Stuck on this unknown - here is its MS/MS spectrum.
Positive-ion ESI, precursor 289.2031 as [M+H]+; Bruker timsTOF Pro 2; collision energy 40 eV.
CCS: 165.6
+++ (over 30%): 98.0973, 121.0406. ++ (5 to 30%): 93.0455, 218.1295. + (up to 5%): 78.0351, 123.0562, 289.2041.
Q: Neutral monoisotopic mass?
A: 288.1950
Q: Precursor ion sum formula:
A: C16H25N4O+
Q: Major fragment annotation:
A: 218.1295 C12H16N3O+; 123.0562 C6H7N2O+; 121.0406 C6H5N2O+; 98.0973 C6H12N+; 93.0455 C5H5N2+
Q: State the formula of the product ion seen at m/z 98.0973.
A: C6H12N+
Q: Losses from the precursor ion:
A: C4H9N (pyrrolidine) to 218.1295
Q: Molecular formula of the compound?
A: C16H24N4O
Q: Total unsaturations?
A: 7
Q: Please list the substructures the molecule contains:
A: amide, tertiary amine, pyridine, pyrrolidine
Q: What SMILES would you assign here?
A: Nc1ccncc1C(=O)N1CCCC(N2CCCC2)CC1
Q: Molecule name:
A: 3-[4-(pyrrolidin-1-yl)azepane-1-carbonyl]pyridin-4-amine
